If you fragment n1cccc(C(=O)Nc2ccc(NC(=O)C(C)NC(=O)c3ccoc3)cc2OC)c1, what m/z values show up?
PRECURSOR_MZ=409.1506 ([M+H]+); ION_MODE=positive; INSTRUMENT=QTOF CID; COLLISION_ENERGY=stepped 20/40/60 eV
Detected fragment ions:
strong (>30%): 95.014 244.109
medium (5-30%): 106.030 123.056 138.056 138.079 166.051 229.085
weak (<5%): 79.042 212.083 228.078 409.151
CCS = 192.6
